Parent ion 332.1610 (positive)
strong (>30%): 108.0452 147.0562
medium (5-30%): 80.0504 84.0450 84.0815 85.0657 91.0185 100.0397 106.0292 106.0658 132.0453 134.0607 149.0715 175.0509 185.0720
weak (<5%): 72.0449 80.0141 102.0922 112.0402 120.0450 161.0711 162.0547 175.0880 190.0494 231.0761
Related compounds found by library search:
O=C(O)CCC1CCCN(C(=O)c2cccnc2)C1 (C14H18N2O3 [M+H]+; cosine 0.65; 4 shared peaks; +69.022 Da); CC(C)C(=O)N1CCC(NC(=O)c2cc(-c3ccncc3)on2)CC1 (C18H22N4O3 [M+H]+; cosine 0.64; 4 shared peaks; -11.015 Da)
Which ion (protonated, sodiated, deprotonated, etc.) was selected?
[M+H]+
Monoisotopic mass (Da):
331.1532
Formula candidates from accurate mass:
C10H27ClN5O3P (-0.8 ppm), C17H21N3O4 (+1.6 ppm), C14H28ClF2NOS (-3.3 ppm); 43 CHNOPSFCl formulas within 10 ppm
Which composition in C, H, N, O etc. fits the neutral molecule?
C17H21N3O4
Interpreted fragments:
149.0715 C8H9N2O+; 147.0562 C8H7N2O+; 134.0607 C8H8NO+; 132.0453 C8H6NO+; 108.0452 C6H6NO+; 106.0292 C6H4NO+; 100.0397 C4H6NO2+; 85.0657 C5H9O+
Calc. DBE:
9
Which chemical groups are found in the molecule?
amide; benzene ring
Which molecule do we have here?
N-(2-methyl-1,3-benzoxazol-5-yl)-N'-[(oxolan-2-yl)methyl]butanediamide
Enter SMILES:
Cc1nc2cc(NC(=O)CCC(=O)NCC3CCCO3)ccc2o1
Instrument:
Bruker timsTOF Pro 2
Which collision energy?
60 eV
CCS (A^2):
188.4
